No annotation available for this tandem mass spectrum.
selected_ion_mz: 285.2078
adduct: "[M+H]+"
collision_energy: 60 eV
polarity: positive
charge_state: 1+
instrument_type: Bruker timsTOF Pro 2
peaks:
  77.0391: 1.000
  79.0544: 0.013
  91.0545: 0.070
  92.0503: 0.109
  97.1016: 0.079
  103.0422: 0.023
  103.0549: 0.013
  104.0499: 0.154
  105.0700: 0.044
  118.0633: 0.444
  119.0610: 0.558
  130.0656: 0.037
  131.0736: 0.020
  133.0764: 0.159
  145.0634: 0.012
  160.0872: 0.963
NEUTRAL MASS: 284.2001
PRECURSOR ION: C17H25N4+
FRAGMENTS: 160.0872 C9H10N3+, 97.1016 C7H13+, 91.0545 C7H7+, 77.0391 C6H5+
DIAGNOSTIC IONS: 77.0391 = phenyl
FORMULA: C17H24N4
RDBE: 8
GROUPS: secondary amine; benzene ring
SMILES: Cn1c(CNC2CCCC2(C)C)nnc1-c1ccccc1
